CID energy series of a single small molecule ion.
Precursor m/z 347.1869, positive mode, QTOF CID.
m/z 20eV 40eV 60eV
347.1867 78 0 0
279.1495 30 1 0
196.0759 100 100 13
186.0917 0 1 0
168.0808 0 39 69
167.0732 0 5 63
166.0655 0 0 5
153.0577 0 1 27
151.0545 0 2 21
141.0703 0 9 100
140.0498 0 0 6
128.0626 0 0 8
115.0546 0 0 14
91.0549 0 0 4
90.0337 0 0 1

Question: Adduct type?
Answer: [M+H]+
Question: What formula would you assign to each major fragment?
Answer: 279.1495 C18H19N2O+; 196.0759 C13H10NO+; 168.0808 C12H10N+; 167.0732 C12H9N+; 153.0577 C11H7N+; 151.0545 C12H7+
Question: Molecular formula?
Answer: C21H22N4O
Question: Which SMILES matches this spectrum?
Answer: Cc1nc(-c2ccccc2)ccc1C(=O)N1CCCC(n2ccnc2)C1
